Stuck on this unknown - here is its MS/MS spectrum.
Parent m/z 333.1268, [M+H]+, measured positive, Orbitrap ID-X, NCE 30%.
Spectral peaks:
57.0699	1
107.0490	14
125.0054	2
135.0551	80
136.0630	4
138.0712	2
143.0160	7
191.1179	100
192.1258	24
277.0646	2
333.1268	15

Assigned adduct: [M+H]+. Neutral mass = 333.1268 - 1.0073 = 332.1195 Da.
Mass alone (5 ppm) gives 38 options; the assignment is C17H20N2O3S, error +0.2 ppm, RDBE 9.
Breaking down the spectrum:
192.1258 C11H16N2O+, loss of C6H5O2S
191.1179 C11H15N2O+, loss of C6H6O2S
143.0160 C6H7O2S+, loss of C11H14N2O
136.0630 C7H8N2O+, loss of C10H13O2S
135.0551 C7H7N2O+, loss of C10H14O2S
107.0490 C7H7O+, loss of C10H14N2O2S
Structure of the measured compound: N'-(4-butoxybenzylidene)benzenesulfonohydrazide, C17H20N2O3S, CCCCOc1ccc(C=NNS(=O)(=O)c2ccccc2)cc1.
